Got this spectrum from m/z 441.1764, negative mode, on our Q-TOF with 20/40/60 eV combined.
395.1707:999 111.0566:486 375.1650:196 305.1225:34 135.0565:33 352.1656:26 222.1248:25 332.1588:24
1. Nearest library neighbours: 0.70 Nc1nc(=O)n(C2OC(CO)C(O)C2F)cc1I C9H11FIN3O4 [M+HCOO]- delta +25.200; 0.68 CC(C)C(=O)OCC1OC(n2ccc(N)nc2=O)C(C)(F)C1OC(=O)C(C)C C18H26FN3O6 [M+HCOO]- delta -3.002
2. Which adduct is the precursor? [M+HCOO]-
3. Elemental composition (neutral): C19H23F3N4O2
4. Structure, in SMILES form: CC(C)c1nc(C2(NC(=O)NC(c3ccccc3)C(F)(F)F)CCCC2)no1
